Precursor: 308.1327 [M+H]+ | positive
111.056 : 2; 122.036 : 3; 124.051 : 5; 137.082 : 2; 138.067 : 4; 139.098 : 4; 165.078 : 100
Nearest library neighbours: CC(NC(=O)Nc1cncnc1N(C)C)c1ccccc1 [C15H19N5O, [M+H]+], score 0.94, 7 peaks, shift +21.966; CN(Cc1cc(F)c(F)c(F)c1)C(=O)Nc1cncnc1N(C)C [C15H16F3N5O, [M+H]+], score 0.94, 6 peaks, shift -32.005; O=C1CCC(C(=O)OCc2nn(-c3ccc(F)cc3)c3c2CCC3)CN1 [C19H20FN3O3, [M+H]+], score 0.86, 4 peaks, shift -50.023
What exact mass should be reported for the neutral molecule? 307.1245
Which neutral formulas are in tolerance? C13H22FNO4S (+0.2 ppm), C14H15F2N5O (+3.1 ppm), C8H17F4N5O3 (-4.3 ppm), C13H25NO3S2 (-7.0 ppm); 28 CHNOPSFCl formulas within 10 ppm
Write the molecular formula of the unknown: C14H15F2N5O
Assign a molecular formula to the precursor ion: C14H16F2N5O+
Which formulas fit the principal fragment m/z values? 165.078 C7H9N4O+, 139.098 C6H11N4+, 124.051 C5H6N3O+
What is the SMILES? CN(C)c1ncncc1NC(=O)NCc1cc(F)ccc1F
Compound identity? 1-[(2,5-difluorophenyl)methyl]-3-[4-(dimethylamino)pyrimidin-5-yl]urea
Instrument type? Bruker timsTOF Pro 2
Which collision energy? 40 eV
CCS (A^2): 170.8
